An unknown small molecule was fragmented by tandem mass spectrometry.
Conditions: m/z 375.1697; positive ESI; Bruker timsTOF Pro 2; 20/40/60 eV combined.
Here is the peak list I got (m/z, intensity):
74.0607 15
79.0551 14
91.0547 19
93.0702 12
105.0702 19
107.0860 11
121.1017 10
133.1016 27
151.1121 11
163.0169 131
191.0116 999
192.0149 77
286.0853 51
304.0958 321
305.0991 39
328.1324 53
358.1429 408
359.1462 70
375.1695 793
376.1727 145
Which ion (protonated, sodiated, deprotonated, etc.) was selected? [M+H]+. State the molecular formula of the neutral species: C18H22F4N2O2. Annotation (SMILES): NC1CCOC(C2CCN(C(=O)c3cccc(C(F)(F)F)c3F)CC2)C1.
